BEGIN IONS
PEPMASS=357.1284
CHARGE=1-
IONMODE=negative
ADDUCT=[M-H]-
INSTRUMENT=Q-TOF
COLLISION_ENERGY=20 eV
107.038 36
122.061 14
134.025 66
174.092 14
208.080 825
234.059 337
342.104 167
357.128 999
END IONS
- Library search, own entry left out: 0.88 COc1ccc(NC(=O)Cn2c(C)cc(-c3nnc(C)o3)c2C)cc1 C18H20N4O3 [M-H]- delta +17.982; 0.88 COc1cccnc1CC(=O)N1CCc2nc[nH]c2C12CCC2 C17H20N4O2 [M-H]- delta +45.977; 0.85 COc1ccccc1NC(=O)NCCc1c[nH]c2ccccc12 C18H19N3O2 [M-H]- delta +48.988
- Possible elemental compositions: C19H19F5O (+0.2 ppm), C19H22N2O3S (+1.6 ppm), C14H22F4N2O2S (+5.2 ppm); 91 CHNOPSFCl formulas within 10 ppm
- Best-fit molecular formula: C19H22N2O3S
- Determine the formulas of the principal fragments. 342.104 C18H18N2O3S-; 234.059 C12H12NO2S-; 208.080 C11H14NOS-
- Which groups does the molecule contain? amide, methoxy, benzene ring, thiophene
- Enter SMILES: c1cc(OC)ccc1NC(=O)CN(C)C(=O)c1csc2c1CCCC2
